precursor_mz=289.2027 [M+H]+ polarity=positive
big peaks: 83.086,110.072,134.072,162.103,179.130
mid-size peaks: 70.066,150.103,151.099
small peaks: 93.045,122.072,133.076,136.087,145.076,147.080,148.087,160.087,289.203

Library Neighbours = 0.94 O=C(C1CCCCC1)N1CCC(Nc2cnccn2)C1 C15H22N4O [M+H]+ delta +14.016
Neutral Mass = 288.1950
Formula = C16H24N4O
Smiles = C1CCCCC1C(=O)N1CCC(Nc2nccc(C)n2)C1
Name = N-(1-cyclohexanecarbonylpyrrolidin-3-yl)-4-methylpyrimidin-2-amine
Instrument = Bruker timsTOF Pro 2
Collision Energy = 40 eV
Ccs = 171.2
